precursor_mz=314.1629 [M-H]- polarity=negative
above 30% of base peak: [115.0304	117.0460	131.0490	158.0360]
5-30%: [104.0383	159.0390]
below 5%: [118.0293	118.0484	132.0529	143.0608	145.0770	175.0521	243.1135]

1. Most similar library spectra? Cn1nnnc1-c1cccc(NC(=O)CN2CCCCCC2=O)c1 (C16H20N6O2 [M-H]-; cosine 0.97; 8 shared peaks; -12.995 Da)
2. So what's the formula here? C16H21N5O2
3. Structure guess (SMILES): CCn1nnnc1-c1cccc(NC(=O)COC2CCCC2)c1
4. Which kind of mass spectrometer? Bruker timsTOF Pro 2
5. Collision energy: 60 eV
6. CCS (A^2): 180.1
